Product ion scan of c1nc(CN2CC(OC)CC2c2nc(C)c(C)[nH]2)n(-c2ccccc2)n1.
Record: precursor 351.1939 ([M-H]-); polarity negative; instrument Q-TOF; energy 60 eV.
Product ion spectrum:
peak_list = [(172.089, 8), (147.091, 13), (129.045, 2), (121.077, 4), (117.045, 100), (82.041, 4)]
Collision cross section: 184.3
